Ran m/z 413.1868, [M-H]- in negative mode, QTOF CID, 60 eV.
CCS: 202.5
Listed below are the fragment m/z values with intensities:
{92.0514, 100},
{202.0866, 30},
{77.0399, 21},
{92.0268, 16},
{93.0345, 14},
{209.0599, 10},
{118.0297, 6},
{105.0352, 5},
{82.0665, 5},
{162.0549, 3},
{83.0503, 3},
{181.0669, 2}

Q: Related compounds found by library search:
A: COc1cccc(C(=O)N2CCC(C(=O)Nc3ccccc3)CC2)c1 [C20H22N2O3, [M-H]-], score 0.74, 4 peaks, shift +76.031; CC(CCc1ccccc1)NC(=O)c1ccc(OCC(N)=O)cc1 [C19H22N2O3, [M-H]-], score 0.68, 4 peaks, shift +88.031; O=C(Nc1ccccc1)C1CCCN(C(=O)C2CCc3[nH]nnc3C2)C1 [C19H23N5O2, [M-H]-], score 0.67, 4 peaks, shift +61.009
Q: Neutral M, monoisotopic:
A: 414.1943
Q: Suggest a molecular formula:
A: C26H26N2O3
Q: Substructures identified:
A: amide; benzene ring; piperidine
Q: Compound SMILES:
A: O=C(Nc1ccccc1)C1CCN(C(=O)c2ccccc2OCc2ccccc2)CC1
Q: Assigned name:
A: 1-[2-(benzyloxy)benzoyl]-N-phenylpiperidine-4-carboxamide
